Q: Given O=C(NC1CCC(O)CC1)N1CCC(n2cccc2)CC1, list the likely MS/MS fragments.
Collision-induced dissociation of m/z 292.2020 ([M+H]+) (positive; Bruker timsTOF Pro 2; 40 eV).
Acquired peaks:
mz,intensity,formula
68.050,8,C4H6N+
79.054,8,C6H7+
81.070,17,C6H9+
82.065,30,C5H8N+
84.081,100,C5H10N+
96.081,87,C6H10N+
106.065,9,C7H8N+
108.081,31,C7H10N+
149.072,14,C8H9N2O+
151.124,14,C9H15N2+
CCS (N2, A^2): 175.3
